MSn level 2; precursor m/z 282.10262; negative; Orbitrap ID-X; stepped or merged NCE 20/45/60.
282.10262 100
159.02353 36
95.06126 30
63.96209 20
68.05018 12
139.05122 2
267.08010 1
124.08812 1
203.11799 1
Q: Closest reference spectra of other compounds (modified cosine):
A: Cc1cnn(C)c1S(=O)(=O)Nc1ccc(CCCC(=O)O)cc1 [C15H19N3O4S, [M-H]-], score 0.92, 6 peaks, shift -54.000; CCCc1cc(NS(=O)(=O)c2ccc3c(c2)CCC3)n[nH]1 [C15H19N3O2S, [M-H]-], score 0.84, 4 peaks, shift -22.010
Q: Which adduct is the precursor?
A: [M-H]-
Q: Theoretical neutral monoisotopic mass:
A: 283.1103
Q: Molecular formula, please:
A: C11H17N5O2S
Q: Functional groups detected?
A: sulfonamide, pyrazole
Q: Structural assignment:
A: CCc1nn(C)cc1NS(=O)(=O)c1c(C)cnn1C
